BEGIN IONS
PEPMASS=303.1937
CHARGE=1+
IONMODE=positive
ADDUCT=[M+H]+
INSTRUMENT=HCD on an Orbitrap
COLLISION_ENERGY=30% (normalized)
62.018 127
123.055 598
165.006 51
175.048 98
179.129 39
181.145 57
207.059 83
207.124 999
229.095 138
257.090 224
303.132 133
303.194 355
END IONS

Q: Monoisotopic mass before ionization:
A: 302.1855
Q: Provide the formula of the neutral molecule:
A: C15H22N6O
Q: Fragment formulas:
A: 229.095 C11H11N5O+, 207.124 C10H15N4O+, 123.055 C6H7N2O+
